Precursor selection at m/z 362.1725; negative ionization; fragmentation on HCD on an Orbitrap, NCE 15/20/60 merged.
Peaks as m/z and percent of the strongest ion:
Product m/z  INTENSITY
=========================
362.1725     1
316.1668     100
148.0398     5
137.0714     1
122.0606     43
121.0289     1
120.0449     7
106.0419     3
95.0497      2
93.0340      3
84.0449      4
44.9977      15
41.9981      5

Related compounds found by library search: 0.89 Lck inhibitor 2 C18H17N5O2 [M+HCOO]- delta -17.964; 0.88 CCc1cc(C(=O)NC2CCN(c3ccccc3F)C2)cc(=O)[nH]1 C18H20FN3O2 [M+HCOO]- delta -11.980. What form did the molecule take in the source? [M+HCOO]-. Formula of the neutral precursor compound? C17H23N3O3. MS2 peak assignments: 316.1668 C17H22N3O3-, 148.0398 C8H6NO2-, 122.0606 C7H8NO-, 120.0449 C7H6NO-, 41.9981 CNO-. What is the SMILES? O=C(NCc1cccc(O)c1)NC1CCN(C(=O)C2CC2)CC1.
